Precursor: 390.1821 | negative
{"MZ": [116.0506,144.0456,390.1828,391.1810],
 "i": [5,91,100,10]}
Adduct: [M-H]-
Formula: C23H25N3O3
Groups: amide; tertiary amine; benzene ring; pyridine
Smiles: O=C(NCC1CN(Cc2ccccc2)CCCO1)c1cc2ccccc2c(=O)[nH]1
Name: N-[(4-benzyl-1,4-oxazepan-2-yl)methyl]-1-oxo-1,2-dihydroisoquinoline-3-carboxamide
Instrument: Bruker timsTOF Pro 2
Collision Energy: 20/40/60 eV combined
Ccs: 202.3
